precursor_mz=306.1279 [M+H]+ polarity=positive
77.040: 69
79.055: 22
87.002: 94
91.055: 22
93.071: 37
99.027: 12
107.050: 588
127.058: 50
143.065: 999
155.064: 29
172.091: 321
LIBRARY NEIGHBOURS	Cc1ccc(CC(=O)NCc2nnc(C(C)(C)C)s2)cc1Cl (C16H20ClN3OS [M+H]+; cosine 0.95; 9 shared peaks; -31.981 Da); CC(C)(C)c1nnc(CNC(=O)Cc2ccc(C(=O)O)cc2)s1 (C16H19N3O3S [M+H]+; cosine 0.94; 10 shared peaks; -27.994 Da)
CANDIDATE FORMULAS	C12H20FN3O3S (-1.0 ppm), C15H19N3O2S (+2.7 ppm), C13H24NO3PS (-2.7 ppm), C8H19F3N5O2P (-7.3 ppm); 40 CHNOPSFCl formulas within 10 ppm
FORMULA	C15H19N3O2S
FRAGMENTS	172.091 C7H14N3S+; 143.065 C6H11N2S+; 107.050 C7H7O+
DIAGNOSTIC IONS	91.055 = benzyl/tropylium, 77.040 = phenyl
SMILES	CC(C)(C)c1nnc(CNC(=O)Cc2cccc(O)c2)s1
INSTRUMENT	Bruker timsTOF Pro 2
COLLISION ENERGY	40 eV
CCS	176.9
